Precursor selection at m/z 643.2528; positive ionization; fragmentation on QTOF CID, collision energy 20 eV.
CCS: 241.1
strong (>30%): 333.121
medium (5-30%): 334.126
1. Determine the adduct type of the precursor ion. [2M+Na]+
2. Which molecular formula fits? C18H18N2O3
3. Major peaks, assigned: 333.121 C18H18N2NaO3+
